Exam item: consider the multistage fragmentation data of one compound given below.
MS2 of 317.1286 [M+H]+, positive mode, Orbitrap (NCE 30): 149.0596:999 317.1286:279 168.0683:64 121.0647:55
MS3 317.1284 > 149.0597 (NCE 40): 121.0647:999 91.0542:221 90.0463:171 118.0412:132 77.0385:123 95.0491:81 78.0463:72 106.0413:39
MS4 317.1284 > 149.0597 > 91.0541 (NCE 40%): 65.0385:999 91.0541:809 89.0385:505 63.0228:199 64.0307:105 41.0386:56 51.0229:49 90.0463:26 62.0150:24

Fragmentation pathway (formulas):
C20H17N2O2+ -(C11H8N2)-> C9H9O2+ -(C2H2O2)-> C7H7+
FORMULA: C20H16N2O2
SMILES: CC(=O)Oc1ccc(Cn2cnc3cc4ccccc4cc32)cc1
